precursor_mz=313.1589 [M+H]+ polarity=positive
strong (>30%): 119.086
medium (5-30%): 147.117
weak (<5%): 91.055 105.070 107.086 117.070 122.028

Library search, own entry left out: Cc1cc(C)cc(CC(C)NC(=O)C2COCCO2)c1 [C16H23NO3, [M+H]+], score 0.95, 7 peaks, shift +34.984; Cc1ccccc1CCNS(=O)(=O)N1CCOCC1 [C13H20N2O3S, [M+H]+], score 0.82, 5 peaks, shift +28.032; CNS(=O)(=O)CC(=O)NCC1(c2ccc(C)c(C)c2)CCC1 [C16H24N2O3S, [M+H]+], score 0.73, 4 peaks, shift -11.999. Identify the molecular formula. C15H24N2O3S. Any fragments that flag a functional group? 91.055 = benzyl/tropylium. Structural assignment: Cc1ccc(CC(C)NC(=O)CN(C)S(C)(=O)=O)c(C)c1. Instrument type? Bruker timsTOF Pro 2. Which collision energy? 40 eV. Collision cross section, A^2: 169.2.
